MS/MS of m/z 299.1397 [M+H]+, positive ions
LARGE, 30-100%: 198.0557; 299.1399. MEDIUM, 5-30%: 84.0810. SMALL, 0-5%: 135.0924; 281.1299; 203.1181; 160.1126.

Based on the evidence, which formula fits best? C17H18N2O3
What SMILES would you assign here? O=C(c1ccc(Oc2cccnc2)cc1)N1CCCC1CO
Instrument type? Bruker timsTOF Pro 2
Collision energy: 20 eV
CCS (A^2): 175.8
